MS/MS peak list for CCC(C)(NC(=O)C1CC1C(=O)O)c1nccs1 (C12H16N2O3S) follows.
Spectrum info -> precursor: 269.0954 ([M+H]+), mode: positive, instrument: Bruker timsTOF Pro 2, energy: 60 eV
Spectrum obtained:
86.006	20	C3H4NS+
98.006	100
99.014	98
106.065	8	C7H8N+
112.022	22	C5H6NS+
124.022	62	C6H6NS+
125.030	81	C6H7NS+
140.053	34	C7H10NS+
